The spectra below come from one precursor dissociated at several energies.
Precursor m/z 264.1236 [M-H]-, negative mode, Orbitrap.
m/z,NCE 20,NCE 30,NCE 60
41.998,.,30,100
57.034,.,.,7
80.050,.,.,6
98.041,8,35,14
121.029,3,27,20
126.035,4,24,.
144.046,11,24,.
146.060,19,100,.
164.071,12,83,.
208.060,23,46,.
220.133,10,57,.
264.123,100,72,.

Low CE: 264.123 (C14H18NO4-) most intense. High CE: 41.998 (CNO-) most intense.
Identify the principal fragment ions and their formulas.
220.133 C13H18NO2-, 208.060 C10H10NO4-, 164.071 C9H10NO2-, 146.060 C9H8NO-, 121.029 C7H5O2-, 41.998 CNO-
Top-ranked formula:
C14H19NO4
Structure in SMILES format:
CC(NC(=O)OC(C)(C)C)c1ccc(C(=O)O)cc1
